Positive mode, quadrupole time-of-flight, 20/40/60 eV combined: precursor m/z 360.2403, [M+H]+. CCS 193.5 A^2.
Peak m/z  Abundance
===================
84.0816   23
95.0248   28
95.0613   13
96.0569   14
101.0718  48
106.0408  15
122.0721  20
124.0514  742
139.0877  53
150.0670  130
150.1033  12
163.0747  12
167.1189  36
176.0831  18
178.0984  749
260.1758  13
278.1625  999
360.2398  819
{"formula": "C19H29N5O2", "fragments": "278.1625 C13H20N5O2+, 178.0984 C9H12N3O+, 150.0670 C7H8N3O+, 139.0877 C7H11N2O+, 124.0514 C5H6N3O+", "name": "1-{1-[6-(cyclohexyloxy)pyrazin-2-yl]piperidin-4-yl}-1,3-diazinan-2-one", "smiles": "O=C1NCCCN1C1CCN(c2cncc(OC3CCCCC3)n2)CC1"}
